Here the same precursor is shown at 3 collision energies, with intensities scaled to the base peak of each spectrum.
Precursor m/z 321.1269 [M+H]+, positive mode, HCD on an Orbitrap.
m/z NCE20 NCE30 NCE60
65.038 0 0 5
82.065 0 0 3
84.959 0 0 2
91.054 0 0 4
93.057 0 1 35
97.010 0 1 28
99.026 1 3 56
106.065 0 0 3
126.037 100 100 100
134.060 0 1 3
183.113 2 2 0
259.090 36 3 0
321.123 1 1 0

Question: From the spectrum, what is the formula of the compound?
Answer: C16H20N2O3S
Question: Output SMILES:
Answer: Cc1ccccc1NC(=O)NCC(OCCO)c1cccs1
